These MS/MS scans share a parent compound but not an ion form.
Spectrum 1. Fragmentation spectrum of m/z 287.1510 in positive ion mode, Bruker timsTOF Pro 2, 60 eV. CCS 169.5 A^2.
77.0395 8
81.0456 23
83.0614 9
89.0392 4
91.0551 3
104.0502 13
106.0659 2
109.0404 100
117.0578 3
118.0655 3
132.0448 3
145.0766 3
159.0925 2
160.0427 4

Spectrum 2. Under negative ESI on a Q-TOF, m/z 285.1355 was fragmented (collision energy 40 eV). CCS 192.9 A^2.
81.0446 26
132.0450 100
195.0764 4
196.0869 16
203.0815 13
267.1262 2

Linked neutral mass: 286.1437 from 287.1510 as [M+H]+, 286.1428 from 285.1355 as [M-H]-
{"formula": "C15H18N4O2", "fragments": "from the [M+H]+ precursor, 109.0404 C5H5N2O+; 104.0502 C7H6N+; 83.0614 C4H7N2+; 81.0456 C4H5N2+; 77.0395 C6H5+", "smiles": "CCNC(=O)c1ccc(C)c(NC(=O)c2cncn2C)c1"}
